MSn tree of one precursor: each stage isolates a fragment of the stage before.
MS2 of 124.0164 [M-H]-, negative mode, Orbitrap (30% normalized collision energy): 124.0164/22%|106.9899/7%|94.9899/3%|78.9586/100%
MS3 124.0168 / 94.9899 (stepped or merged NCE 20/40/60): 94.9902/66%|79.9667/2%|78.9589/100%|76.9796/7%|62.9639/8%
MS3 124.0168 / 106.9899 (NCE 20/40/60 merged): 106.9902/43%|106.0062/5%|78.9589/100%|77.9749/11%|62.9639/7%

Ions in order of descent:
C2H7NO3P-, minus CH3N gives CH4O3P-
C2H7NO3P-, minus H3N gives C2H4O3P-
1. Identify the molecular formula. C2H8NO3P
2. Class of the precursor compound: Organic phosphonic acids and derivatives / Organic phosphonic acids
3. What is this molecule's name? (2-Aminoethyl)phosphonic acid
4. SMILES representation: NCCP(=O)(O)O
5. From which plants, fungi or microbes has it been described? Homo sapiens, Euphausia superba
